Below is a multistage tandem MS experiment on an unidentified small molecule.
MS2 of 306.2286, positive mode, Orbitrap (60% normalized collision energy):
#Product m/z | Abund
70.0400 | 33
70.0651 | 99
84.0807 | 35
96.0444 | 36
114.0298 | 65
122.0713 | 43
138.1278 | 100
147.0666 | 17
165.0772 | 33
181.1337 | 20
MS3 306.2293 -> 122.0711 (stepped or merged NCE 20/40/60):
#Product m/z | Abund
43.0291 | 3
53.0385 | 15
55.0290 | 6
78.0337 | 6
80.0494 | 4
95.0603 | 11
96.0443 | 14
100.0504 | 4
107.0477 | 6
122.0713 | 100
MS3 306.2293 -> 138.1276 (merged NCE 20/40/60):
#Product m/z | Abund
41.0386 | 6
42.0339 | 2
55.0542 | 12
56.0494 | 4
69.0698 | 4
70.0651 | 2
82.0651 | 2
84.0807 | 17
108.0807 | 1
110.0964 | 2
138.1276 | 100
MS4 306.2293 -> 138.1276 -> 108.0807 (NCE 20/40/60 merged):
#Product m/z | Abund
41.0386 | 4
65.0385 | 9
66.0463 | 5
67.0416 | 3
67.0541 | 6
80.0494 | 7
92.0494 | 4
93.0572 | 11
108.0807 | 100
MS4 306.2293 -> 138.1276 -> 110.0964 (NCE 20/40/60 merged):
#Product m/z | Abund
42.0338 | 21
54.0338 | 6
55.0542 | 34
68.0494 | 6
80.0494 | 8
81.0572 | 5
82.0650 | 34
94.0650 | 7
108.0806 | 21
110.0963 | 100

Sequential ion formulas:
C16H28N5O+ -(C10H20N2O)-> C6H8N3+
C16H28N5O+ -(C7H12N4O)-> C9H16N+ -(C2H6)-> C7H10N+
C16H28N5O+ -(C7H12N4O)-> C9H16N+ -(C2H4)-> C7H12N+
adduct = [M+H]+
formula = C16H27N5O
smiles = CC(C)(C)n1cnc(C(=O)NC2CC(N3CCCCC3)C2)n1
name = 1-tert-butyl-N-[3-(piperidin-1-yl)cyclobutyl]-1H-1,2,4-triazole-3-carboxamide
